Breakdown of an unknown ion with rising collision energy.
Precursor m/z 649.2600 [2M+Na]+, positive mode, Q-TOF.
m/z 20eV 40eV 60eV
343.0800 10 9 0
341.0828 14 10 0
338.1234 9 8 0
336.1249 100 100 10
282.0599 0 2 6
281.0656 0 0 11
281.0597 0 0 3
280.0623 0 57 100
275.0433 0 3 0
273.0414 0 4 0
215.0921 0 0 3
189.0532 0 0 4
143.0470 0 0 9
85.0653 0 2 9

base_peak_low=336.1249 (C15H23NNaO4S+); base_peak_high=280.0623 (C11H15NNaO4S+)
Propose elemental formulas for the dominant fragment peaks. 336.1249 C15H23NNaO4S+, 280.0623 C11H15NNaO4S+. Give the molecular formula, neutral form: C15H23NO4S. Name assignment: 2-(4-methylphenoxy)-N-[2-(2-methylpropane-2-sulfonyl)ethyl]acetamide. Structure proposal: Cc1ccc(OCC(=O)NCCS(=O)(=O)C(C)(C)C)cc1.
